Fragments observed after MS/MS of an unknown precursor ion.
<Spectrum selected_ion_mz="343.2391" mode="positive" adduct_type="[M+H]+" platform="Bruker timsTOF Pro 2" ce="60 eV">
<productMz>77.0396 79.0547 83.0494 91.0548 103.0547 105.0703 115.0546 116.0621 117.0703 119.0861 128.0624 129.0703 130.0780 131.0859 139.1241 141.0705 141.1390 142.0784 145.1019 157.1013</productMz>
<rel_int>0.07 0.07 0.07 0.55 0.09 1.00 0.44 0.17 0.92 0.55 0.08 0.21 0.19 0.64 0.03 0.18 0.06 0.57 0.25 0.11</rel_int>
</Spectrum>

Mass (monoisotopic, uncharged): 342.2307. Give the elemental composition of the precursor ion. C21H31N2O2+. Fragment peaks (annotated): 142.0784 C11H10+; 131.0859 C10H11+; 119.0861 C9H11+; 117.0703 C9H9+; 105.0703 C8H9+. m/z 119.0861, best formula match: C9H11+. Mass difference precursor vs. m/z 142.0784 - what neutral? C10H21N2O2. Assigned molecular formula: C21H30N2O2. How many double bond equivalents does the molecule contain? 8. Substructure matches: amide, tertiary amine, benzene ring, piperidine, piperazine. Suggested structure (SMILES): Cc1ccccc1C1(C(=O)N2CCN3CCCCC3C2)CCOCC1.
